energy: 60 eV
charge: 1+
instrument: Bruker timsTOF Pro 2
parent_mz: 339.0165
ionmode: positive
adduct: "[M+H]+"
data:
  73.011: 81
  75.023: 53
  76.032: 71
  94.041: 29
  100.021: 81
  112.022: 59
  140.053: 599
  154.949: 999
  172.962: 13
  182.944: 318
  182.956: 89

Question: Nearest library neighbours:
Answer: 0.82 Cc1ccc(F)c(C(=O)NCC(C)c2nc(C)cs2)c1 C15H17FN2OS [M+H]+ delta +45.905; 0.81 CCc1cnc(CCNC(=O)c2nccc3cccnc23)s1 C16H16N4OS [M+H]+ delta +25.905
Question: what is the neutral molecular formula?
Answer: C14H15BrN2OS
Question: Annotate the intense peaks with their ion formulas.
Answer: 182.944 C7H4BrO+; 154.949 C6H4Br+; 140.053 C7H10NS+; 100.021 C4H6NS+; 76.032 C6H4+
Question: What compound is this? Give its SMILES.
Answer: Cc1csc(C(C)CNC(=O)c2ccccc2Br)n1
Question: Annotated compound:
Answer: 2-bromo-N-[2-(4-methyl-1,3-thiazol-2-yl)propyl]benzamide
